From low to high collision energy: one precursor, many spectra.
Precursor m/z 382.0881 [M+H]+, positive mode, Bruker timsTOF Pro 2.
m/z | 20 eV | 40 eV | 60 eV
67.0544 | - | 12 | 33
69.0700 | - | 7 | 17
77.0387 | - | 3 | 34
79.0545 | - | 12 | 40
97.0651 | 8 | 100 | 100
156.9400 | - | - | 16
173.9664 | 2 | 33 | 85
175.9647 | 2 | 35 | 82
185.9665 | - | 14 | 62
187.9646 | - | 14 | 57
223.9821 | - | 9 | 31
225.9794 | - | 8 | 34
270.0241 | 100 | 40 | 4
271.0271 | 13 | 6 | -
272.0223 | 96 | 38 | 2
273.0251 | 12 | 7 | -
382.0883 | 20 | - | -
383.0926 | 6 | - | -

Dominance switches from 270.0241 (C10H13BrN3O+) to 97.0651 (C6H9O+) across the collision energy range.
1. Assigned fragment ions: 270.0241 C10H13BrN3O+, 223.9821 C8H7BrN3+, 185.9665 C5H5BrN3+, 173.9664 C4H5BrN3+, 156.9400 C4H2BrN2+, 97.0651 C6H9O+, 79.0545 C6H7+, 77.0387 C6H5+
2. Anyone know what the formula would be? C15H20BrN5O2
3. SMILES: c1(Br)cnc(NC(c2nc(C(C)C)no2)C2CCOCC2)nc1
